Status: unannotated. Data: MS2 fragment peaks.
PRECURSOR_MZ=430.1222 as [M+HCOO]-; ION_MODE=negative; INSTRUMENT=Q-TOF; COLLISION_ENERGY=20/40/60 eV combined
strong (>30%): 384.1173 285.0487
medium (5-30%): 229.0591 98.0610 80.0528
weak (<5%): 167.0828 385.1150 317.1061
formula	C17H18F3N3O4
smiles	O=C1C(NC(=O)N2CC3CC2CO3)CCN1c1cccc(OC(F)(F)F)c1
